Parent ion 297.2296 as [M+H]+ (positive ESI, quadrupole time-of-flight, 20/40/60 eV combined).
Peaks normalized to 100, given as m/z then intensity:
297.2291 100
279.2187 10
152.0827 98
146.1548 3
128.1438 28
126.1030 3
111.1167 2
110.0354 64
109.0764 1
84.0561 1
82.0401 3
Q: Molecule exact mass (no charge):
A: 296.2212
Q: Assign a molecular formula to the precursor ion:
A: C15H29N4O2+
Q: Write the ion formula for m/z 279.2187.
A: C15H27N4O+
Q: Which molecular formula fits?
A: C15H28N4O2
Q: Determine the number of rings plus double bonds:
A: 4
Q: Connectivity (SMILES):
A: C(CC(C)(O)CNC(=O)Nc1cnn(CCC)c1)C(C)C
